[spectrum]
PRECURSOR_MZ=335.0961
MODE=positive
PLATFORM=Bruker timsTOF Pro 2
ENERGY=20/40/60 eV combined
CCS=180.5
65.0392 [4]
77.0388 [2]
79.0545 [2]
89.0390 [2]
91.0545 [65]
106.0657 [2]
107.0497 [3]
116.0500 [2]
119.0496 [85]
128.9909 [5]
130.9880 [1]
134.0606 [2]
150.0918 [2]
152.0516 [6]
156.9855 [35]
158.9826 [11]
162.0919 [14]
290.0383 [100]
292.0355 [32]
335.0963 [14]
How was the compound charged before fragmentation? [M+H]+
What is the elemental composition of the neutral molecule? C17H16ClFN2O2
Enter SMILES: CCNC(=O)c1cccc(CNC(=O)c2cc(Cl)ccc2F)c1
